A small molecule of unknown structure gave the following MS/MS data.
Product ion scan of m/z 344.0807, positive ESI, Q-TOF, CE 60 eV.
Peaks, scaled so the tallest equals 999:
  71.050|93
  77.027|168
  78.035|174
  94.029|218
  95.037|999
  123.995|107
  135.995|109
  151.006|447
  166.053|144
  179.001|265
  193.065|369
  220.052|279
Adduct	[M+H]+
Neutral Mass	343.0724
Precursor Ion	C17H15ClN3O3+
Fragments	179.001 C8H4ClN2O+, 151.006 C7H4ClN2+, 94.029 C5H4NO+
Formula	C17H14ClN3O3
Rdbe	12
Groups	amide, nitrile, benzene ring, pyridine, aryl chloride
Smiles	N#Cc1ccc(NC(=O)c2ccnc(OC3CCOC3)c2)cc1Cl
Name	N-(3-chloro-4-cyanophenyl)-2-(oxolan-3-yloxy)pyridine-4-carboxamide
